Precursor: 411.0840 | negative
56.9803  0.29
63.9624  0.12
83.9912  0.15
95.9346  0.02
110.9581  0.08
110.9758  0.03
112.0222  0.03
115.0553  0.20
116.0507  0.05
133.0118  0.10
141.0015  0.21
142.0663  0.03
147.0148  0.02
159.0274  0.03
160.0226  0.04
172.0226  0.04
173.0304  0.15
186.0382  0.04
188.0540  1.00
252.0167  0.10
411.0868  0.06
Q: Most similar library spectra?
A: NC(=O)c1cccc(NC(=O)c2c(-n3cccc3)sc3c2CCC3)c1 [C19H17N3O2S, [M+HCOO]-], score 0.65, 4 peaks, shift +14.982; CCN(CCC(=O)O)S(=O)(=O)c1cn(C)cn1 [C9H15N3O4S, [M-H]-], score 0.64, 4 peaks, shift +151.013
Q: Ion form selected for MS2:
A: [M-H]-
Q: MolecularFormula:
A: C21H20N2O3S2
Q: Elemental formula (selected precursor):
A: C21H19N2O3S2-
Q: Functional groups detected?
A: amide, sulfonamide, benzene ring, thiophene
Q: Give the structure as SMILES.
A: CN(c1ccsc1C(=O)Nc1ccc2c(c1)CCC2)S(=O)(=O)c1ccccc1
Q: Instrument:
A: Orbitrap ID-X, MSn scans merged into one pseudo-MS2
Q: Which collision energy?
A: NCE 20/30/40/60 merged
